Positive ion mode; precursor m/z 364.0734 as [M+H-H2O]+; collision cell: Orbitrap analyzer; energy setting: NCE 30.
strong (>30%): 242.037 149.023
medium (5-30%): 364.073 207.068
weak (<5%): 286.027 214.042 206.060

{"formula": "C21H16ClNO4", "rdbe": "14", "groups": "amide, alcohol, benzene ring, aryl chloride", "smiles": "O=C(Nc1ccc(Cl)cc1C(O)c1ccccc1)c1ccc2c(c1)OCO2"}
